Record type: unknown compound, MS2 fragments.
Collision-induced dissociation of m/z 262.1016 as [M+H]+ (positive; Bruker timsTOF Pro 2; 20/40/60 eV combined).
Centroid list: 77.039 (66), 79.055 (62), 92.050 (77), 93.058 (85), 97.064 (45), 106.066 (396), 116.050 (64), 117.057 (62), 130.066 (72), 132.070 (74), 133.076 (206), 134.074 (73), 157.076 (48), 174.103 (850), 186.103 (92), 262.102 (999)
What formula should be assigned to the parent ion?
C13H16N3OS+
Write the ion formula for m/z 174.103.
C10H12N3+
What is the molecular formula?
C13H15N3OS
How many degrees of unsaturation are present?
8
What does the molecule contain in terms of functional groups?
amide, thioether, benzene ring, pyrazole
What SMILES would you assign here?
CSCC(=O)Nc1cc(C)nn1-c1ccccc1
